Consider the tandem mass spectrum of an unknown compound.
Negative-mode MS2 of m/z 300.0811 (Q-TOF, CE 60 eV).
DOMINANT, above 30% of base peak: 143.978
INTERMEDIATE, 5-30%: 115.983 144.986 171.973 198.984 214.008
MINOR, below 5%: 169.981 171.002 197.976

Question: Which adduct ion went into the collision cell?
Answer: [M-H]-
Question: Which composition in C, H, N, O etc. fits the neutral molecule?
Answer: C14H17ClFNO3
Question: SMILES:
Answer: Oc1c(F)cc(C(=O)NC(C)C2(OC)CCC2)cc1Cl
Question: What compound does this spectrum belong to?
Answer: 3-chloro-5-fluoro-4-hydroxy-N-[1-(1-methoxycyclobutyl)ethyl]benzamide
